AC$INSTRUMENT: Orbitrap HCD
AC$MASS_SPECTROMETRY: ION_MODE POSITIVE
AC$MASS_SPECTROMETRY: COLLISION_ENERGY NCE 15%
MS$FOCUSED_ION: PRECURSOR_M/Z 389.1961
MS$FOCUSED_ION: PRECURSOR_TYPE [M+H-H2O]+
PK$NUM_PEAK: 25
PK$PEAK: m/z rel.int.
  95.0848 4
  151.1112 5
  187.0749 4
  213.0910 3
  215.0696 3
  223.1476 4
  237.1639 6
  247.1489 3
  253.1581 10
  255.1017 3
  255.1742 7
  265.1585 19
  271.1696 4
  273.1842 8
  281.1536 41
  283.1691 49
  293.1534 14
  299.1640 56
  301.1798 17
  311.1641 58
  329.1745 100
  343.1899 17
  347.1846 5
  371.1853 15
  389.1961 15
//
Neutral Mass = 406.1992
Candidate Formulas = C22H30O7 (+0.6 ppm), C23H31FO3S (+3.9 ppm), C21H33F3S2 (+4.5 ppm); 52 CHNOPSFCl formulas within 5 ppm
Formula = C22H30O7
Fragments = 329.1745 C20H25O4+, 311.1641 C20H23O3+, 299.1640 C19H23O3+, 283.1691 C19H23O2+, 281.1536 C19H21O2+
Np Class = Terpenoids; Diterpenoids; Kaurane and Phyllocladane diterpenoids
Name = Lasiokaurin
Smiles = C=C1C(=O)C23C(O)C1CCC2C12COC3(O)C(O)C1C(C)(C)CCC2OC(C)=O
Main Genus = Isodon
